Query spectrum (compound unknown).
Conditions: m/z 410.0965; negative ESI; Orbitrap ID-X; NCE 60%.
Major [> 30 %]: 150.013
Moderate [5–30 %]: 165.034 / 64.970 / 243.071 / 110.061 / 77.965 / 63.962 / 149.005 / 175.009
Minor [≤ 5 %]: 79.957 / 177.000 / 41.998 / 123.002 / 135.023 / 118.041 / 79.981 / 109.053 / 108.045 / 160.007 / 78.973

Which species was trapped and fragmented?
[M-H]-
Exact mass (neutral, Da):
411.1035
Which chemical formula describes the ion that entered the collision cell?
C16H20N5O4S2-
Give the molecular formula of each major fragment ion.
243.071 C12H11N4S-; 165.034 C4H9N2O3S-; 150.013 C6H4N3S-; 149.005 C6H3N3S-; 110.061 C6H8NO-; 77.965 NO2S-; 64.970 HO2S-; 63.962 O2S-
Can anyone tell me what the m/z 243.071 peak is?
C12H11N4S-
Proposed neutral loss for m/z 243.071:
C4H9NO4S
What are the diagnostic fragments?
41.998 = cyanate
Q: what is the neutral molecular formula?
C16H21N5O4S2
Number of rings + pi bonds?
9
Does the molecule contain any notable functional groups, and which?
amide; sulfonamide; benzene ring; piperidine; morpholine
Which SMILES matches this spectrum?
c1ccc(NC(=O)C2CCN(S(=O)(=O)N3CCOCC3)CC2)c2nsnc12
Compound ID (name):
N-(2,1,3-BENZOTHIADIAZOL-4-YL)-1-(MORPHOLINE-4-SULFONYL)PIPERIDINE-4-CARBOXAMIDE
